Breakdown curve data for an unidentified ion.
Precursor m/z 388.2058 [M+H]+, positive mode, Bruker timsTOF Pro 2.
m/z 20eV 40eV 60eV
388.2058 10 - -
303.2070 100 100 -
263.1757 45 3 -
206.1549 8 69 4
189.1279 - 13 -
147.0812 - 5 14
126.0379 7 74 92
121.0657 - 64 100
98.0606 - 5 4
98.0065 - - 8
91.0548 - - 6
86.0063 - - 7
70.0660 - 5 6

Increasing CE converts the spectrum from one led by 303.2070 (C18H27N2O2+) to one led by 121.0657 (C8H9O+).
FRAGMENTS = 303.2070 C18H27N2O2+, 263.1757 C15H23N2O2+, 206.1549 C13H20NO+, 189.1279 C13H17O+, 147.0812 C10H11O+, 126.0379 C6H8NS+, 121.0657 C8H9O+
FORMULA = C21H29N3O2S
SMILES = COc1ccc(C2CCCCCN2C(=O)CNC(C)(C)c2nccs2)cc1
